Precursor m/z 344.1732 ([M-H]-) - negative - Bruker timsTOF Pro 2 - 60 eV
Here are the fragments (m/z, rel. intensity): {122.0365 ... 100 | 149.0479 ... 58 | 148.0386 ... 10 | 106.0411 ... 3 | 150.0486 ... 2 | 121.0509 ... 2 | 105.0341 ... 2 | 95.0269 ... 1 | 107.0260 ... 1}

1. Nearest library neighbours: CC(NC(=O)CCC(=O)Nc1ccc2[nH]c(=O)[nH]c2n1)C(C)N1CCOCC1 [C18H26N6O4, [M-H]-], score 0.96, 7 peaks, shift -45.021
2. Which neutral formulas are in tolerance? C17H23N5O3 (+1.1 ppm), C12H26F3N5OS (-1.6 ppm), C13H27F3N3O2P (+3.4 ppm); 36 CHNOPSFCl formulas within 10 ppm
3. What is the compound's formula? C17H23N5O3
4. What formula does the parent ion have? C17H22N5O3-
5. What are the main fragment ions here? 149.0479 C6H5N4O-
6. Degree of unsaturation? 9
7. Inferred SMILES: O=C(CCC(=O)NC1CCCCCC1)Nc1ccc2[nH]c(=O)[nH]c2n1
8. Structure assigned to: N'-cycloheptyl-N-{2-oxo-1H,2H,3H-imidazo[4,5-b]pyridin-5-yl}butanediamide
